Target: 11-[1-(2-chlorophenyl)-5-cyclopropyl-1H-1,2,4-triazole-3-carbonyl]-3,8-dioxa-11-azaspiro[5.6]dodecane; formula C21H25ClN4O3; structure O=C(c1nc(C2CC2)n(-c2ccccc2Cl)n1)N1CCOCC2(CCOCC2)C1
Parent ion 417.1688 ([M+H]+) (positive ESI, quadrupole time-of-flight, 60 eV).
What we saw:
99.0001:13 111.0001:18[C6H4Cl+] 123.0001:8 126.0108:3 139.0062:11 151.0065:76 178.0176:2[C8H5ClN3+] 178.0424:2 179.0014:11 245.0599:36 246.0449:100[C12H9ClN3O+] 264.0541:5 289.0865:5
Ion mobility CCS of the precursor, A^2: 198.3
